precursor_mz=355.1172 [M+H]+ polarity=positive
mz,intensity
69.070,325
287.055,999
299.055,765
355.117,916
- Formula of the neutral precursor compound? C20H18O6
- Mass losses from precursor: C4H8 (butene) to 299.055; C5H8 (isoprene (C5H8)) to 287.055
- Which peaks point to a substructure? 69.070 = prenyl cation
- What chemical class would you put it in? Phenylpropanoids and polyketides / Isoflavonoids
- Canonical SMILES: CC(C)=CCc1cc(-c2coc3cc(O)cc(O)c3c2=O)cc(O)c1O
- Molecule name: Glycyrrhisoflavone
- What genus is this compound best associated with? Glycyrrhiza
- MS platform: Orbitrap ID-X
- Energy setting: NCE 20
